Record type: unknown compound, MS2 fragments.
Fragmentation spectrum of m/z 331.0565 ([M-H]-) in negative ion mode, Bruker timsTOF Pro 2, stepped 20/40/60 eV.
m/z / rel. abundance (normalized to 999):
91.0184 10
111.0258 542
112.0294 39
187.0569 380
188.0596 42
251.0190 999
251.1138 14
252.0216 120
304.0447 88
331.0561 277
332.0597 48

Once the [M-H]- adduct is accounted for, M = 331.0565 + 1.0073 = 332.0638 Da.
Elemental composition C16H13FN2O3S (+2.1 ppm, RDBE 11), picked from 98 formulas within 10 ppm.
Annotated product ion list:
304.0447 C15H11FNO3S-, loss of hydrogen cyanide (CHN)
251.0190 C12H8FO3S-, loss of C4H4N2
187.0569 C12H8FO-, loss of C4H4N2O2S
111.0258 C6H4FO-, loss of C10H8N2O2S
Substructure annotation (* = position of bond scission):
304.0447 *C1(NS(=O)(=O)c2ccc(Oc3cccc(F)c3)cc2)CC1
251.0190 *S(=O)(=O)c1ccc(Oc2cccc(F)c2)cc1
187.0569 *c1ccc(Oc2cccc(F)c2)cc1
111.0258 *Oc1cccc(F)c1
Identification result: N-(1-cyanocyclopropyl)-4-(3-fluorophenoxy)benzene-1-sulfonamide (C16H13FN2O3S) with SMILES N#CC1(NS(=O)(=O)c2ccc(Oc3cccc(F)c3)cc2)CC1.
